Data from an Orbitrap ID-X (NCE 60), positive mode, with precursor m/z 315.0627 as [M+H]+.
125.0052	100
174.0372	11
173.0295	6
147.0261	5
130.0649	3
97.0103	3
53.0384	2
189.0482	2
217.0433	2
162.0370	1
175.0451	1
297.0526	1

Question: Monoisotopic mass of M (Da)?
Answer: 314.0548
Question: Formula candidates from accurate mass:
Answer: C18H9F3O2 (-0.1 ppm), C16H14N2OS2 (+2.1 ppm), C15H10F4O3 (-3.8 ppm); 41 CHNOPSFCl formulas within 5 ppm
Question: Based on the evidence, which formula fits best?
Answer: C16H14N2OS2
Question: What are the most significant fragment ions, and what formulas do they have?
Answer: 174.0372 C10H8NS+, 173.0295 C10H7NS+, 125.0052 C6H5OS+, 97.0103 C5H5S+
Question: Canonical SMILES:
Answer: c1(C)ccc(C(=O)NCc2cncc(-c3cccs3)c2)s1
